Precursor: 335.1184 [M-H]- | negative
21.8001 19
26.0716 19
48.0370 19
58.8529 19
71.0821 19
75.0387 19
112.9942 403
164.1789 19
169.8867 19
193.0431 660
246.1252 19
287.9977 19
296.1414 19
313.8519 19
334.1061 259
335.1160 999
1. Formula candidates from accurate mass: C15H20N4O3S (+0.2 ppm), C10H23F2N2O6P (-1.5 ppm), C11H19F2N6O2P (-5.5 ppm), C22H21ClO (-7.2 ppm); 63 CHNOPSFCl formulas within 10 ppm
2. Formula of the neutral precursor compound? C15H20N4O3S
3. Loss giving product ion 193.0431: C6H10N2O2
4. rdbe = 8
5. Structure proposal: Cc1nc(-c2c(C)noc2C)sc1C(=O)NC(C)(C)CC(N)=O
6. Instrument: Bruker timsTOF Pro 2
7. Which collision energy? 20/40/60 eV combined
8. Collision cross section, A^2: 190.3
